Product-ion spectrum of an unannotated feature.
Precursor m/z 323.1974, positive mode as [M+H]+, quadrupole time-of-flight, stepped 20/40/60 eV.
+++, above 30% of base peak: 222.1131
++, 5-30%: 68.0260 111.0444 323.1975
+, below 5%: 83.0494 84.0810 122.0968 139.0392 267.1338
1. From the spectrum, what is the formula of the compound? C17H26N2O4
2. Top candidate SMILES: COc1coc(CN2CCCCC2C(=O)NC(C)(C)C)cc1=O
3. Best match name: N-tert-butyl-1-[(5-methoxy-4-oxo-4H-pyran-2-yl)methyl]piperidine-2-carboxamide
